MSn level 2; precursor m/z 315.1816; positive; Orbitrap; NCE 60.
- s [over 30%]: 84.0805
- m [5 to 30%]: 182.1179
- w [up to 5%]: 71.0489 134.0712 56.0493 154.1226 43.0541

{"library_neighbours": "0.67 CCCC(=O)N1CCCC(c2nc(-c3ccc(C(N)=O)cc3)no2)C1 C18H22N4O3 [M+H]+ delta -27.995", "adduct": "[M+H]+", "candidate_formulas": "C17H22N4O2 (+0.2 ppm), C17H30OS2 (+1.6 ppm), C12H25F3N4S (-2.8 ppm), C11H28Cl2N6 (-2.9 ppm); 14 CHNOPSFCl formulas within 5 ppm", "formula": "C17H22N4O2", "precursor_ion": "C17H23N4O2+", "fragments": "182.1179 C10H16NO2+, 84.0805 C5H10N+, 71.0489 C4H7O+", "smiles": "CCCC(=O)N1CCCCC1C(=O)Nc1nc2ccccc2[nH]1"}
